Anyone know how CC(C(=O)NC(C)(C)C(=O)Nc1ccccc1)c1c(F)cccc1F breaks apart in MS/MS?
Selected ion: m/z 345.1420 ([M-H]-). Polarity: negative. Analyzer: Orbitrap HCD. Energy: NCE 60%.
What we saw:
abundant [>30%]: m/z 92.0506 [C6H6N-]; 149.0286 [C8H4FNO-]; 164.0521 [C9H7FNO-]
less abundant [5-30%]: m/z 160.0772 [C10H10NO-]; 162.0365 [C9H5FNO-]; 163.0443 [C9H6FNO-]; 177.1039 [C10H13N2O-]
low abundance [<5%]: m/z 41.9984 [CNO-]
